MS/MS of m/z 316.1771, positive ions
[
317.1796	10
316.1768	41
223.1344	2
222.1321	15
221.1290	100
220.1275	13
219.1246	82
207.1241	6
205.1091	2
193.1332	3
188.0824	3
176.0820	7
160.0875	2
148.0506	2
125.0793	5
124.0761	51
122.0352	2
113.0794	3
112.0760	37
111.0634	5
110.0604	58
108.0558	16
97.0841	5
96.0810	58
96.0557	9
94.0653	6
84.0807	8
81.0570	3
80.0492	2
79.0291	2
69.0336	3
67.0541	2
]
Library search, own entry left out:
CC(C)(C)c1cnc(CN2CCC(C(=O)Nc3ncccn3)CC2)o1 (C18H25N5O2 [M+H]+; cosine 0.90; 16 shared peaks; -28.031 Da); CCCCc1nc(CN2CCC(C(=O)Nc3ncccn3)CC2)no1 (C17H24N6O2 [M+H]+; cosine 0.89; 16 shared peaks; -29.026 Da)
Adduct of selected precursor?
[M+H]+
Exact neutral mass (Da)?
315.1695
Which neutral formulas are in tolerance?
C16H21N5O2 (+0.9 ppm), C10H23F2N5O4 (-6.3 ppm), C14H20F3N5 (+8.7 ppm); 24 CHNOPSFCl formulas within 10 ppm
Q: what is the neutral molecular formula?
C16H21N5O2
Which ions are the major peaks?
221.1290 C12H17N2O2+, 219.1246 C11H15N4O+, 124.0761 C7H10NO+, 110.0604 C6H8NO+, 96.0810 C6H10N+
Any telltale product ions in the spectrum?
84.0807 = tetrahydropyridinium (piperidine type)
Anyone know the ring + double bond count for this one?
9
What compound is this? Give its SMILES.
Cc1nc(CN2CCC(C(=O)Nc3ncccn3)CC2)oc1C
Which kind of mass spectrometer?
Bruker timsTOF Pro 2
Energy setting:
stepped 20/40/60 eV
CCS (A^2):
178.0
